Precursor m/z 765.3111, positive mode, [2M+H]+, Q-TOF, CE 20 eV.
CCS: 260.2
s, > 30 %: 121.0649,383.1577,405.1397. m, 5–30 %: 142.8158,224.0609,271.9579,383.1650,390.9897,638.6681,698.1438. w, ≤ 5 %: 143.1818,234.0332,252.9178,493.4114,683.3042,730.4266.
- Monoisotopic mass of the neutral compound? 382.1529
- Which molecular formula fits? C21H22N2O5
- Product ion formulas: 121.0649 C8H9O+
- Elucidated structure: COc1ccc(CN2CC(C(=O)NCc3cccc(C(=O)O)c3)CC2=O)cc1
- Name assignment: 3-[({1-[(4-methoxyphenyl)methyl]-5-oxopyrrolidin-3-yl}formamido)methyl]benzoic acid
